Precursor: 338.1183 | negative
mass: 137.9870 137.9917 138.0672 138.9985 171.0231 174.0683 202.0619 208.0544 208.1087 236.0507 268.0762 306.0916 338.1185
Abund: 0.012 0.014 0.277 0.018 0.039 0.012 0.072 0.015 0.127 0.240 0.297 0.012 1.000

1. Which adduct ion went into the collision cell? [M-H]-
2. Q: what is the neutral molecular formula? C15H21N3O4S
3. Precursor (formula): C15H20N3O4S-
4. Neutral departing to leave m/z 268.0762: C4H6O
5. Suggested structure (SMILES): COC(=O)Cc1csc(NC(=O)C2CCCN2C(=O)C(C)C)n1
6. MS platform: Bruker timsTOF Pro 2
7. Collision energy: stepped 20/40/60 eV
8. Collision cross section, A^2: 185.7
